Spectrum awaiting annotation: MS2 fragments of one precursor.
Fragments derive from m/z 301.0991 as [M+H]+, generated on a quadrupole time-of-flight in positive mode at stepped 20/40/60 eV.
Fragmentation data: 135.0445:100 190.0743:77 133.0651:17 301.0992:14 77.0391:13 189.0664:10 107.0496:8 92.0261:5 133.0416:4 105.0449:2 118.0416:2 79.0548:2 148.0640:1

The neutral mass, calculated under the [M+H]+ assumption, is 301.0991 - 1.0073 = 300.0918 Da.
Elemental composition C16H13FN2O3 (+2.7 ppm, RDBE 11), picked from 50 formulas within 10 ppm.
Going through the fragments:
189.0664 C10H9N2O2+, loss of C6H5FO
107.0496 C7H7O+, loss of C9H7FN2O2
92.0261 C6H4O+, loss of C10H10FN2O2
77.0391 C6H5+, loss of C10H9FN2O3; phenyl
Assign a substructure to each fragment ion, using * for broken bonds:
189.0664 *Cc1nnc(-c2ccc(OC)cc2)o1
107.0496 *c1ccc(OC)cc1
Our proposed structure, COc1ccc(-c2nnc(COc3ccccc3F)o2)cc1, matches the formula C16H13FN2O3.
